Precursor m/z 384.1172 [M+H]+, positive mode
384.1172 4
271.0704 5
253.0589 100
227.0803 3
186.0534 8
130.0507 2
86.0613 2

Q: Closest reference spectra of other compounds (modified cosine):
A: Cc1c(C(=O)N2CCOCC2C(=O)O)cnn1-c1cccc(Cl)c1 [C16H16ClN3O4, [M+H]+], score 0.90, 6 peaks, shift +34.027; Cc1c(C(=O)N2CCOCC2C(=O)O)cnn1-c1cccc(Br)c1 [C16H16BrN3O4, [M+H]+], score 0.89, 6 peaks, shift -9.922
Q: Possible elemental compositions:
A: C17H16F3N3O4 (+1.7 ppm), C14H23ClFN3O4S (+4.5 ppm), C11H19ClFN7O5 (-5.5 ppm), C16H14FN9S (+5.8 ppm), C13H18F4N5O2P (-9.1 ppm); 137 CHNOPSFCl formulas within 10 ppm
Q: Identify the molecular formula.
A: C17H16F3N3O4
Q: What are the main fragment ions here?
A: 271.0704 C14H11N2O4+; 253.0589 C12H8F3N2O+; 227.0803 C13H11N2O2+
Q: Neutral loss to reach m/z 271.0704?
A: C3H6F3N
Q: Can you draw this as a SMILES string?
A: Cc1c(C(=O)N2CCOCC2C(=O)O)cnn1-c1cccc(C(F)(F)F)c1
Q: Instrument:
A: Bruker timsTOF Pro 2
Q: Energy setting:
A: 40 eV
Q: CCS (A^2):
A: 190.3
